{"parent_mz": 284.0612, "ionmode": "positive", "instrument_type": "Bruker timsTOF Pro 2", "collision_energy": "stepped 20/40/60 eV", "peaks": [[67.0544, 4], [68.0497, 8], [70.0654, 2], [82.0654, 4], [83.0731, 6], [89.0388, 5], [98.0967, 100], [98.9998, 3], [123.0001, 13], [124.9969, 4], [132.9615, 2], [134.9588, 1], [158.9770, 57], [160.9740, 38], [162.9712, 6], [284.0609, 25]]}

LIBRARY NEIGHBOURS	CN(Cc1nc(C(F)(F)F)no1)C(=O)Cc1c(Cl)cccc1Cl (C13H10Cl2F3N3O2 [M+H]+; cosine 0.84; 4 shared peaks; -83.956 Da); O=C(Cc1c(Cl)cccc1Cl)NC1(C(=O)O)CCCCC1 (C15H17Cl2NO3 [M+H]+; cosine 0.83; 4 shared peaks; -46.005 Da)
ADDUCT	[M+H-H2O]+
NEUTRAL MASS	301.0636
CANDIDATE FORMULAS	C7H17Cl2N7S (+0.6 ppm), C14H17Cl2NO2 (+2.8 ppm), C12H13ClFN3O3 (+5.1 ppm), C11H21Cl2NO2S (-8.4 ppm), C9H15Cl2F2N5 (-9.2 ppm); 52 CHNOPSFCl formulas within 10 ppm
FORMULA	C14H17Cl2NO2
FRAGMENTS	158.9770 C7H5Cl2+; 123.0001 C7H4Cl+; 98.0967 C6H12N+
SMILES	CN(CC(O)C1CC1)C(=O)Cc1ccc(Cl)c(Cl)c1
